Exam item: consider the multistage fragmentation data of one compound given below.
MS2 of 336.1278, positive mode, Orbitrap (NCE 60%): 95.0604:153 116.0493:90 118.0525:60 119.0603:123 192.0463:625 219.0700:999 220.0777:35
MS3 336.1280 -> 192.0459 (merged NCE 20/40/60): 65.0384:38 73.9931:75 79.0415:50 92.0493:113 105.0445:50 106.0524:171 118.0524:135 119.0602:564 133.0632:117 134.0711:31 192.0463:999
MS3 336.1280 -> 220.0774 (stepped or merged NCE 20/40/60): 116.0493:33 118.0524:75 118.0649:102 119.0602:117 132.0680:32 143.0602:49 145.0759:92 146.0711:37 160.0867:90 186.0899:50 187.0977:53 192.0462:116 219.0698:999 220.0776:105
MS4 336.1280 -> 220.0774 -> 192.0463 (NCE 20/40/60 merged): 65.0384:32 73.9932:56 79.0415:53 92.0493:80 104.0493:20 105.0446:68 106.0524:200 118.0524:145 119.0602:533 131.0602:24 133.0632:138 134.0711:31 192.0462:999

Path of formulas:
C18H18N5S+ -(C10H10N)-> C8H8N4S+
C18H18N5S+ -(C8H6N)-> C10H12N4S+ -(C2H4)-> C8H8N4S+
ADDUCT: [M+H]+
FORMULA: C18H17N5S
SMILES: CCn1c(SCc2ccccc2C#N)nnc1-c1ccc(N)cc1
NAME: 2-({[5-(4-aminophenyl)-4-ethyl-4H-1,2,4-triazol-3-yl]sulfanyl}methyl)benzonitrile
